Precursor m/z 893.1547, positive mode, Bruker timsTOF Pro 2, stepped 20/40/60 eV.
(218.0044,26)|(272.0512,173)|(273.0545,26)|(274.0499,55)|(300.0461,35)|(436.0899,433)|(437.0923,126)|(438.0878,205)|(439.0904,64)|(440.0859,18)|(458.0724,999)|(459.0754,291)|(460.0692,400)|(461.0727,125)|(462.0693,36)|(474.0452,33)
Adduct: [2M+Na]+
Formula: C20H19ClFN3O3S
Smiles: c1c(C)ccc(S(=O)(=O)N2CCCC(c3nc(-c4ccc(F)cc4)no3)C2)c1Cl
